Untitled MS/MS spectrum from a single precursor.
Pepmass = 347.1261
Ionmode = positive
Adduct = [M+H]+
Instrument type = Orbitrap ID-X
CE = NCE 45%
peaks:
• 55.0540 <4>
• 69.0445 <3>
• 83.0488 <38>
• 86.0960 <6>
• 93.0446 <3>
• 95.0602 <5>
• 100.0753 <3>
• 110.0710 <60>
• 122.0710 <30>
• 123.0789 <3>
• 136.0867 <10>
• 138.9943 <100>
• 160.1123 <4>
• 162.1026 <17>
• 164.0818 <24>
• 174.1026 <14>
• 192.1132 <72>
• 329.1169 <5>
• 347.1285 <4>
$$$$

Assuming [M+H]+, what neutral mass results? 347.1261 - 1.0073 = 346.1188 Da.
Q: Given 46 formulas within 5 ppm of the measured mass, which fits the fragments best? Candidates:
C16H19N4O3P -1.9 ppm, 99%
C10H16ClFN10O +2.1 ppm, 98%
C17H19ClN4O2 -2.4 ppm, 99%
C12H16F2N6O4 -3.7 ppm, 100%
Although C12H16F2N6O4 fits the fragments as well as C17H19ClN4O2 does, the formula is C17H19ClN4O2 (-2.4 ppm, RDBE 10).
Assign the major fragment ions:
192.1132 C10H14N3O+, loss of C7H6ClNO
164.0818 C8H10N3O+, loss of C9H10ClNO
162.1026 C9H12N3+, loss of C8H8ClNO2
138.9943 C7H4ClO+, loss of C10H16N4O
122.0710 C6H8N3+, loss of C11H12ClNO2
110.0710 C5H8N3+, loss of C12H12ClNO2
83.0488 C5H7O+, loss of C12H13ClN4O
Matched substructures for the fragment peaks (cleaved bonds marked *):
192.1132 *C1CCOCC1Nc1ccnc(C)n1
164.0818 *COCC(*)Nc1ccnc(C)n1
138.9943 *C(=O)c1ccc(Cl)cc1
122.0710 *C(*)Nc1ccnc(C)n1
Structure: Cc1nccc(NC2COCCC2NC(=O)c2ccc(Cl)cc2)n1 (C17H19ClN4O2).
Isomeric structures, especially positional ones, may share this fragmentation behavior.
